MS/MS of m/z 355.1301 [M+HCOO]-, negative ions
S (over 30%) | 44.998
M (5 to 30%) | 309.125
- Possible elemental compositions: C10H20ClFN6O2 (-0.4 ppm), C18H18N2O3 (+0.5 ppm), C16H20F2N2S (+1.2 ppm), C11H18N8OS (-1.7 ppm); 21 CHNOPSFCl formulas within 5 ppm
- Neutral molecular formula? C18H18N2O3
- Major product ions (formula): 309.125 C18H17N2O3-
- List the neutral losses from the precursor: CH2O2 (formic acid from the adduct) to 309.125
- Candidate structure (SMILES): Cc1noc(C)c1CC(=O)NCc1ccc(-c2ccoc2)cc1
- Which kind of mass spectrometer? Orbitrap ID-X
- CE: NCE 15%
